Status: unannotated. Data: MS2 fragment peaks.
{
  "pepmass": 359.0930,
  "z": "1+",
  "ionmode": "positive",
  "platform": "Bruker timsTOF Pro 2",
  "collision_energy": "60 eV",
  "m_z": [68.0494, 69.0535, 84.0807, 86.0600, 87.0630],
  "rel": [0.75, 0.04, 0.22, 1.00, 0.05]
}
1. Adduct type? [M+H]+
2. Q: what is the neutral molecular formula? C16H20Cl2N2O3
3. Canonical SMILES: Clc1ccc(OC2CCCN(C(=O)C3CC(O)CN3)C2)cc1Cl
4. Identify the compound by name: 5-[3-(3,4-dichlorophenoxy)piperidine-1-carbonyl]pyrrolidin-3-ol
